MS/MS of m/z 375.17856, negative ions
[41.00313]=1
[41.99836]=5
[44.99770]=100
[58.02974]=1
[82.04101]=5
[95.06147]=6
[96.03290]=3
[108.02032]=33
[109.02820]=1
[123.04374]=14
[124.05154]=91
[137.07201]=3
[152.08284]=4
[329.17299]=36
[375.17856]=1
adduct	[M+HCOO]-
neutral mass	330.1804
formula	C16H22N6O2
fragments	329.17299 C16H21N6O2-; 124.05154 C5H6N3O-; 108.02032 C4H2N3O-
groups	amide; pyrrolidine; pyrazole
smiles	CC(=O)Nc1cnn(C2CCN(C(=O)c3c(C)nn(C)c3C)C2)c1
instrument	Orbitrap ID-X, MSn scans merged into one pseudo-MS2
collision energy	merged NCE 15/20/40/60
